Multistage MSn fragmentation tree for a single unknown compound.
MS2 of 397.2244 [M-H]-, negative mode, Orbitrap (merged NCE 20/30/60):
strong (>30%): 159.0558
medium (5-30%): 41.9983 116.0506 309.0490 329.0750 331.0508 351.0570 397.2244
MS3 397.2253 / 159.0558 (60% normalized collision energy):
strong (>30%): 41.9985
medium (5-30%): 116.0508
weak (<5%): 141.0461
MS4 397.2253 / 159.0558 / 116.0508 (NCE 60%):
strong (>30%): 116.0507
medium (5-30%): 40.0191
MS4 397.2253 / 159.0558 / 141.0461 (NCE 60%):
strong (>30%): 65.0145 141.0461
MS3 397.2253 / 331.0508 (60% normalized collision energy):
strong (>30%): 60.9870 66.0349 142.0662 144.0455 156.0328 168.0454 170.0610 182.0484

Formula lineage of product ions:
C22H29N4O3-, minus C13H22N2O2 gives C9H7N2O-, minus CHNO gives C8H6N-
C22H29N4O3-, minus C13H22N2O2 gives C9H7N2O-, minus H2O gives C9H5N2-
formula: C22H30N4O3
smiles: CC1(O)CCN(C2CCN(C(=O)CCNC(=O)c3cc4ccccc4[nH]3)CC2)C1
